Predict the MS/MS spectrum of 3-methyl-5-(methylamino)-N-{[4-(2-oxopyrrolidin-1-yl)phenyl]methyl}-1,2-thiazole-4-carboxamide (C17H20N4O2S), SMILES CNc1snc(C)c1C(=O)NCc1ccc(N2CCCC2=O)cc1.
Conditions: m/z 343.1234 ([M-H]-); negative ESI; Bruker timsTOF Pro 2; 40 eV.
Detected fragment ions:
70.985 197
96.987 36
98.008 259
112.010 999
114.002 26
127.034 888
270.126 159
343.123 130
